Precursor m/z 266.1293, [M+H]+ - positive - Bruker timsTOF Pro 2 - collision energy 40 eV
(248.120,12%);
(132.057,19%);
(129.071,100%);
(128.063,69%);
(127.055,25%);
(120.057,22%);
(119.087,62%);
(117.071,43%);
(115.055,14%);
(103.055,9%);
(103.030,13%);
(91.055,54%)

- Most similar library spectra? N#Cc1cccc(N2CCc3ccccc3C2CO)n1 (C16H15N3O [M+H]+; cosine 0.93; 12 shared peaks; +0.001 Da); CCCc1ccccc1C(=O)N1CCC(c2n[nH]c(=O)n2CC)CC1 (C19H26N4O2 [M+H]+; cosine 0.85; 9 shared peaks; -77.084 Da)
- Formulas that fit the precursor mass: C16H15N3O (+1.9 ppm), C8H19N5O3S (+4.4 ppm), C15H20ClNO (-5.0 ppm); 12 CHNOPSFCl formulas within 10 ppm
- Formula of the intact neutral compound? C16H15N3O
- Determine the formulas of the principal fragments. 129.071 C10H9+; 128.063 C10H8+; 119.087 C9H11+; 117.071 C9H9+; 91.055 C7H7+
- Structure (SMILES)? N#Cc1ccc(N2CCc3ccccc3C2CO)nc1
- Compound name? 6-[1-(hydroxymethyl)-1,2,3,4-tetrahydroisoquinolin-2-yl]pyridine-3-carbonitrile
